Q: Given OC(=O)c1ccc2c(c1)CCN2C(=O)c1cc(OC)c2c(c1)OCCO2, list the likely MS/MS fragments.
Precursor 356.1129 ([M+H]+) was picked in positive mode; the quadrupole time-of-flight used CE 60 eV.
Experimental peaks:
Large (30-100%) at m/z 107.013; 109.029; 128.050; 137.024; 165.055; 193.050.
Medium (5-30%) at m/z 77.039; 79.055; 81.033; 94.005; 101.039; 172.040.
CCS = 185.5
